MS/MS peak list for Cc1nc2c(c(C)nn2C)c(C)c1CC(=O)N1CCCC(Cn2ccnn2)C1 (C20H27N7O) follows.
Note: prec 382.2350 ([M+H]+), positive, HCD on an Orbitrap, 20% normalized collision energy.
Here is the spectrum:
strong (>30%): 382.234 [C20H28N7O+]
medium (5-30%): 216.113 [C12H14N3O+] 188.118 [C11H14N3+] 167.129 [C8H15N4+] 98.096 [C6H12N+]
